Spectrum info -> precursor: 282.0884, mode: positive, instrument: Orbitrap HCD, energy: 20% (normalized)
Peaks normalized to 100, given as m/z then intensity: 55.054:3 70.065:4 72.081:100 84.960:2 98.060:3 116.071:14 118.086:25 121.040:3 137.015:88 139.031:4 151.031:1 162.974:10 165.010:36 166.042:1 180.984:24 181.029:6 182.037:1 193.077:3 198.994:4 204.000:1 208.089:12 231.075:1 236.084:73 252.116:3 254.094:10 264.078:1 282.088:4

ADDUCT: [M+H]+
NEUTRAL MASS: 281.0819
FORMULA: C14H16ClNO3
GROUPS: carboxylic acid, amide, benzene ring, aryl chloride
SMILES: CC(C)C(NC(=O)C1Cc2ccc(Cl)cc21)C(=O)O
